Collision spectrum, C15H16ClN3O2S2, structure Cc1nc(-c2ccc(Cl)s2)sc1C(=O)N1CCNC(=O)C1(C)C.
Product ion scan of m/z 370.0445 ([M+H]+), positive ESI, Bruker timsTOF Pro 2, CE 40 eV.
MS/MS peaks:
ABUNDANT (>30%) | 213.955 [C8H5ClNS2+], 241.950 [C9H5ClNOS2+]
LESS ABUNDANT (5-30%) | 127.087 [C6H11N2O+], 160.929, 215.971 [C8H7ClNS2+], 370.044 [C15H17ClN3O2S2+]
LOW ABUNDANCE (<5%) | 172.928, 284.992 [C11H10ClN2OS2+]
